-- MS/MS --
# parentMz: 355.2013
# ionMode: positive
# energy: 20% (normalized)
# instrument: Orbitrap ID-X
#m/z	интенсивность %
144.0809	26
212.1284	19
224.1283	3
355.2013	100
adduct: [M+H]+
formula: C21H26N2O3
precursor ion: C21H27N2O3+
fragments: 224.1283 C12H18NO3+; 212.1284 C11H18NO3+; 144.0809 C10H10N+
np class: Alkaloids; Tryptophan alkaloids; Yohimbine-like alkaloids
smiles: COC(=O)C1C(O)CCC2CN3CCc4c([nH]c5ccccc45)C3CC21
main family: Apocynaceae
